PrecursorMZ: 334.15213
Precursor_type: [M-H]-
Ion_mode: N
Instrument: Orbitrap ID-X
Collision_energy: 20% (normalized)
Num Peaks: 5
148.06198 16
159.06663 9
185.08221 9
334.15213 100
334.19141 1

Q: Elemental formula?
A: C16H17N9
Q: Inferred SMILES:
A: Cn1cnc2c(N3CCN(c4ncnc5cc[nH]c45)CC3)ncnc21
